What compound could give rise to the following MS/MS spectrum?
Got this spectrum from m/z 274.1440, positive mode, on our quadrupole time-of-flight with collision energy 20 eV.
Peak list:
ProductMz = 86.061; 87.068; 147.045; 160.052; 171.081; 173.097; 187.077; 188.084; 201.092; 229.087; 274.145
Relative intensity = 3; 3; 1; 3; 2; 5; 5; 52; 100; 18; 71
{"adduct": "[M+H]+", "formula": "C16H19NO3", "smiles": "C1CCc2oc3ccc(OCC(=O)N(C)C)cc3c2C1"}
